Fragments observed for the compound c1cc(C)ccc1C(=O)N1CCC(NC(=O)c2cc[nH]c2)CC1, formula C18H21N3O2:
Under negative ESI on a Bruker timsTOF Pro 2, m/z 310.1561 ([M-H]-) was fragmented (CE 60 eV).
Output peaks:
Dominant [30-100%] | 66.0357 [C4H4N-]
Intermediate [5-30%] | 91.0302 [C5H3N2-] / 92.0510 [C6H6N-]
